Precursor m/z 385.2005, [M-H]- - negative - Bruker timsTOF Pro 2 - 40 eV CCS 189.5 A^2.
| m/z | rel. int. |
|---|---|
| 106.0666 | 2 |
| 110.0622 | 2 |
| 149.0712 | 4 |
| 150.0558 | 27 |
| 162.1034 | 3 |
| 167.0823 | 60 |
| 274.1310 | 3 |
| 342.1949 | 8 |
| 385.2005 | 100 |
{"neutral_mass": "386.2066", "candidate_formulas": "C19H26N6O3 (+2.9 ppm), C18H36ClFO3S (+5.2 ppm), C18H33F3O3S (-6.4 ppm), C12H31FN8OS2 (+8.2 ppm); 71 CHNOPSFCl formulas within 10 ppm", "formula": "C19H26N6O3", "fragments": "342.1949 C18H24N5O2-, 167.0823 C8H11N2O2-, 150.0558 C8H8NO2-, 149.0712 C8H9N2O-", "rdbe": "10", "groups": "amide, imide, urea, piperidine", "smiles": "O=C(CN1C(=O)NC2(CCCC2)C1=O)N1CCCC(c2nnc3n2CCC3)C1"}
